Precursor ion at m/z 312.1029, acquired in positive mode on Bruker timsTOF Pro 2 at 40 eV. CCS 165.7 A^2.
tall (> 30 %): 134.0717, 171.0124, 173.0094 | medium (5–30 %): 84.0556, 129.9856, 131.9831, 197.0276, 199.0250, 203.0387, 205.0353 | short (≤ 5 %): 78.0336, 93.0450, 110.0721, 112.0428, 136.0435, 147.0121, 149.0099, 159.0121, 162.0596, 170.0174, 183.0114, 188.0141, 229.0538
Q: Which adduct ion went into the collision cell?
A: [M+H]+
Q: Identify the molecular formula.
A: C13H15ClFN5O
Q: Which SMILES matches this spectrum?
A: COC1CC(c2nc(C)n[nH]2)N(c2ncc(Cl)cc2F)C1
